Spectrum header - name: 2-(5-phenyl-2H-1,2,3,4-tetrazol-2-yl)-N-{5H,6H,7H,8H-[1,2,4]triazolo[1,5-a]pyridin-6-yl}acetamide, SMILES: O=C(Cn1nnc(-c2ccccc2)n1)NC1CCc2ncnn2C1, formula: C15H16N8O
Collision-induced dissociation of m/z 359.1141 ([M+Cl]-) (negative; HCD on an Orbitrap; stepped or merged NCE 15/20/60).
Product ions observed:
102.034:8
117.045:5
145.052:2
159.067:7
163.062:3
323.138:100
359.115:4
